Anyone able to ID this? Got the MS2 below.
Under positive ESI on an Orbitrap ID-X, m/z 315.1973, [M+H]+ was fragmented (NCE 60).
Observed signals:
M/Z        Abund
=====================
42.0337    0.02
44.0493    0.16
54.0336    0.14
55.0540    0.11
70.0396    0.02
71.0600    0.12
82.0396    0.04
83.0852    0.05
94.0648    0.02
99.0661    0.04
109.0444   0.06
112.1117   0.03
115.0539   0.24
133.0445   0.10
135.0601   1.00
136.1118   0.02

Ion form [M+H]+; neutral M computed as 315.1973 - 1.0073 = 314.1900.
For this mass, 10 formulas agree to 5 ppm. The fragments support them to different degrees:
C10H27FN6O2S 0.0 ppm, 23%
C8H21F3N10 -0.8 ppm, 95%
C18H23FN4 -2.1 ppm, 100%
C13H26N6OS +3.6 ppm, 36%
Formula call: C18H23FN4 | -2.1 ppm | RDBE 9
Going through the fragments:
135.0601 C9H8F+, loss of C9H16N4
133.0445 C9H6F+, loss of C9H18N4
115.0539 C9H7+, loss of C9H17FN4
109.0444 C7H6F+, loss of C11H18N4; fluorobenzyl
99.0661 C3H7N4+, loss of C15H17F
83.0852 C6H11+, loss of C12H13FN4
55.0540 C4H7+, loss of C14H17FN4
54.0336 C3H4N+, loss of C15H20FN3
44.0493 C2H6N+, loss of C16H18FN3
The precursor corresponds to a C18H23FN4 species with structure Fc1cccc2c1CCC2n1cc(CNC2CCCCC2)nn1.
